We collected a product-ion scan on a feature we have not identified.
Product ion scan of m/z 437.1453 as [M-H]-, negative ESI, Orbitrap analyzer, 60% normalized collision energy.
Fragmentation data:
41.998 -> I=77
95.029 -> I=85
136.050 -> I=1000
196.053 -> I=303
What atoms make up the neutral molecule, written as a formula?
C23H23FN4O2S
Proposed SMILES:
CC(NC(=O)c1ccc(Oc2nccnc2N2CCSCC2)cc1)c1ccc(F)cc1
